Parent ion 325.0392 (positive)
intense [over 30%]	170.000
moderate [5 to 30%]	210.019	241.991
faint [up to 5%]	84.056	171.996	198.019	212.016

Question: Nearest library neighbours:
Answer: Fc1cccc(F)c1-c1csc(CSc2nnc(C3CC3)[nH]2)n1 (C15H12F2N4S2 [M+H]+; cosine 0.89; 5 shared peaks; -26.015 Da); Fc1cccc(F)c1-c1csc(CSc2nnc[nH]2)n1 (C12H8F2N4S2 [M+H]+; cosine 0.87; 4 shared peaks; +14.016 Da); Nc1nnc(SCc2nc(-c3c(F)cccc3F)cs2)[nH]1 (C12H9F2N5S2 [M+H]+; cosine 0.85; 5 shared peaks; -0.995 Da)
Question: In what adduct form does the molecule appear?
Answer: [M+H]+
Question: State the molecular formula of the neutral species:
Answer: C13H10F2N4S2
Question: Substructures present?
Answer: thioether; benzene ring; thiazole; aryl fluoride
Question: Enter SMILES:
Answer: Cn1cnnc1SCc1nc(-c2c(F)cccc2F)cs1
Question: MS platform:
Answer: Bruker timsTOF Pro 2
Question: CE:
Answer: 40 eV
Question: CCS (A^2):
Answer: 164.8
